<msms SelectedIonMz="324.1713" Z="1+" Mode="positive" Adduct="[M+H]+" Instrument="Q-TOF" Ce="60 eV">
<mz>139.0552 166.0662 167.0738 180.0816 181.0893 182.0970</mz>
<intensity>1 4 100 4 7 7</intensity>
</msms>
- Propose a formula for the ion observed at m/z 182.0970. C13H12N+
- Which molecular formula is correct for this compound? C19H21N3O2
- Equivalents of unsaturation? 11
- Give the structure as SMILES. c1ccnc(C(NC(=O)C2CCCC(=O)N2)c2ccc(C)cc2)c1
- Library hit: N-[(4-methylphenyl)(pyridin-2-yl)methyl]-6-oxopiperidine-2-carboxamide
